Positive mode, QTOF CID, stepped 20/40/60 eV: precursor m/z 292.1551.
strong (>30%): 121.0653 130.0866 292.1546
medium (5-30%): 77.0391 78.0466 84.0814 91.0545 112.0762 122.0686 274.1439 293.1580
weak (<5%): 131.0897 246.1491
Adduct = [M+H]+
Neutral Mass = 291.1471
Fragments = 274.1439 C16H20NO3+; 130.0866 C6H12NO2+; 121.0653 C8H9O+; 112.0762 C6H10NO+; 84.0814 C5H10N+
Neutral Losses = H2O (water) to 274.1439
Formula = C16H21NO4
Groups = carboxylic acid; amide; methoxy; benzene ring; piperidine
Smiles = COc1ccc(CCC(=O)N2CCCC(C(=O)O)C2)cc1
